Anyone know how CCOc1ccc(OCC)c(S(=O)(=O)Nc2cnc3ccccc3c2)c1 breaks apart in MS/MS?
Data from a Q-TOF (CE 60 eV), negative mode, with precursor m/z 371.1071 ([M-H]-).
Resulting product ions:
>30%: 95.0145, 123.0096, 143.0617 [C9H7N2-], 167.0627, 193.0772, 194.0608, 221.0726, 222.0565, 249.0679
5-30%: 140.0522, 141.0466 [C9H5N2-], 232.0641 [C9H14NO4S-], 247.0528, 248.0614
<5%: 116.0501, 166.0686
Collision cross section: 186.0
